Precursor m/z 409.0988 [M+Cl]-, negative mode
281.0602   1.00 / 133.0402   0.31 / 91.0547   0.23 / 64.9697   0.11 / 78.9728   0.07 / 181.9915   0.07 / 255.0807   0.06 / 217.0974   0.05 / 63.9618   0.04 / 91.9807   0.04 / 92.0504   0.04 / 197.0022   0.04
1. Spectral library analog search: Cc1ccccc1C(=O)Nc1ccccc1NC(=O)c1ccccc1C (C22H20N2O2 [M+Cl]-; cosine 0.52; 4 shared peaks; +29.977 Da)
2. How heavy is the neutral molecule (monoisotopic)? 374.1300
3. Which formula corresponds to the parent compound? C19H22N2O4S
4. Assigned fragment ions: 281.0602 C12H13N2O4S-; 181.9915 C7H4NO3S-; 91.0547 C7H7-; 78.9728 HNO2S-; 64.9697 HO2S-
5. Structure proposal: C1(CNS(=O)(=O)c2ccc(NC(=O)Cc3ccccc3)cc2)CCCO1
6. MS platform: Orbitrap ID-X
7. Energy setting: NCE 60
